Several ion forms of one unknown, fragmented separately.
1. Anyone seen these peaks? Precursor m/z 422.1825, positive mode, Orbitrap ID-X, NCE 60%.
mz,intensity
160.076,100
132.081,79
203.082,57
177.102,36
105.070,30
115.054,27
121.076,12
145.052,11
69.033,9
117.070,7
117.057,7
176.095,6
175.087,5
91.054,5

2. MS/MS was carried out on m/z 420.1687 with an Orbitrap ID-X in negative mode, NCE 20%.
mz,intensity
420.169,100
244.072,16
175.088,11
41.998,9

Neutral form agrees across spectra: 421.1752 from 422.1825 as [M+H]+, 421.1760 from 420.1687 as [M-H]-.
1. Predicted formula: C22H23N5O4
2. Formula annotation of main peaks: from the [M+H]+ precursor, 203.082 C11H11N2O2+; 177.102 C10H13N2O+; 160.076 C10H10NO+; 132.081 C9H10N+; 105.070 C8H9+
3. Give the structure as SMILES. CC1(c2ccc(CNC(=O)Nc3ccc(N4CCCC4=O)cc3)cc2)NC(=O)NC1=O
